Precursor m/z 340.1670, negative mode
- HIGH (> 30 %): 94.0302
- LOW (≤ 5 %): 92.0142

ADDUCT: [M-H]-
FORMULA: C19H23N3O3
FRAGMENTS: 94.0302 C5H4NO-
SMILES: O=C(NC1CN(Cc2ccccc2)CCC1CO)c1cccc(=O)[nH]1
INSTRUMENT: Bruker timsTOF Pro 2
COLLISION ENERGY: 60 eV
CCS: 182.1
